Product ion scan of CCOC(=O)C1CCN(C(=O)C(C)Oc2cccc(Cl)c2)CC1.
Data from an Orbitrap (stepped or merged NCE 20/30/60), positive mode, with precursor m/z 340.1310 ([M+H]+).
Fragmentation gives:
57.057 11 C3H7N+
82.065 63 C5H8N+
84.081 17 C5H10N+
91.054 14 C7H7+
112.076 16 C6H10NO+
155.026 47 C8H8ClO+
156.102 62 C8H14NO2+
158.117 33 C8H16NO2+
184.133 31 C10H18NO2+
212.128 12 C11H18NO3+
213.136 10 C11H19NO3+
340.131 100 C17H23ClNO4+
